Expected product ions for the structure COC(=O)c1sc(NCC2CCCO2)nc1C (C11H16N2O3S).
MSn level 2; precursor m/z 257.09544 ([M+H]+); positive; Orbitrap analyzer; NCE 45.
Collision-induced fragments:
m (5 to 30%) at m/z 43.01800 [C2H3O+], 55.05435 [C4H7+], 57.06999 [C4H9+], 141.01183 [C5H5N2OS+].
s (over 30%) at m/z 67.05430 [C5H7+], 85.06484 [C5H9O+], 173.03804 [C6H9N2O2S+], 185.03803 [C7H9N2O2S+].
